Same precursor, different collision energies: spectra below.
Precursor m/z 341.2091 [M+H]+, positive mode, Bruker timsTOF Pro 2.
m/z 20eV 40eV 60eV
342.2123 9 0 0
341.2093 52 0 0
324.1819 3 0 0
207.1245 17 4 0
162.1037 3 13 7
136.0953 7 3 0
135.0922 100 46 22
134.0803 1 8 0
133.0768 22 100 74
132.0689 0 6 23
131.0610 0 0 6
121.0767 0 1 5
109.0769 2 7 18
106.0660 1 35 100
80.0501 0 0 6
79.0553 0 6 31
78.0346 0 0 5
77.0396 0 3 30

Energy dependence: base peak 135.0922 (C8H11N2+) at low CE -> 106.0660 (C7H8N+) at high CE.
Empirical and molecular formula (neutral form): C18H24N6O
Can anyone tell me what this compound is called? (3R,4S)-1-[(2-cyclopropylpyrimidin-5-yl)methyl]-4-(1,5-dimethyl-1H-pyrazol-4-yl)pyrrolidine-3-carboxamide
Predicted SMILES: Cc1c(C2CN(Cc3cnc(C4CC4)nc3)CC2C(N)=O)cnn1C
